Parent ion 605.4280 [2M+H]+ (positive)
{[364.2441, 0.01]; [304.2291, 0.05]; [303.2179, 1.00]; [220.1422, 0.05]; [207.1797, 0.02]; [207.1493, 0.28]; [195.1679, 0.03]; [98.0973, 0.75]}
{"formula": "C17H26N4O", "groups": "urea; pyrazole", "smiles": "Cc1n[nH]c(C)c1C1CCCCCN1C(=O)NC1CC=CC1", "instrument": "Bruker timsTOF Pro 2", "collision_energy": "40 eV", "ccs": "254.0"}
